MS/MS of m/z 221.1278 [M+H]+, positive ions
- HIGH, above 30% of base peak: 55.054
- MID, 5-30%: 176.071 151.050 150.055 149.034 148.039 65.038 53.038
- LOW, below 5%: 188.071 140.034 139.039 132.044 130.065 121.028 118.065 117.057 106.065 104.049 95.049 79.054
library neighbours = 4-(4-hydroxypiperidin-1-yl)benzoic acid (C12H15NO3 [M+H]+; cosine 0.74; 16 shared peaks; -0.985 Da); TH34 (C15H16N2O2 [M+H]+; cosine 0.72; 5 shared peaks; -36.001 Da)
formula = C12H16N2O2
fragments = 150.055 C8H8NO2+; 148.039 C8H6NO2+; 65.038 C5H5+; 55.054 C4H7+; 53.038 C4H5+
smiles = NC1CCN(c2ccc(C(=O)O)cc2)CC1
instrument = Orbitrap ID-X
collision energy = NCE 60%
